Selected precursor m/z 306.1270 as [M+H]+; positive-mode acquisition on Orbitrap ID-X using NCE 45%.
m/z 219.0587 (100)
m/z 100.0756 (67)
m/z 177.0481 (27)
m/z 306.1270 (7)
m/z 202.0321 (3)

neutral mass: 305.1198
formula: C15H19N3O2S
fragments: 219.0587 C11H11N2OS+, 202.0321 C11H8NOS+, 177.0481 C9H9N2S+, 100.0756 C5H10NO+
smiles: s1c2c(c3c(=O)[nH]c(CN4CCOCC4)nc13)CCCC2
